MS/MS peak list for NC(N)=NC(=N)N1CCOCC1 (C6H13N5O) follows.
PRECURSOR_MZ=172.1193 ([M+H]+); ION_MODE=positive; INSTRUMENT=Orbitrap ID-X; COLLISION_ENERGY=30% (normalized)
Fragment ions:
{60.0553, 100} = CH6N3+; {69.0444, 6} = C3H5N2+; {85.0505, 34} = C2H5N4+; {88.0753, 20} = C4H10NO+; {113.0706, 43} = C5H9N2O+
{130.0972, 19}; {155.0924, 12} = C6H11N4O+; {172.1191, 39} = C6H14N5O+
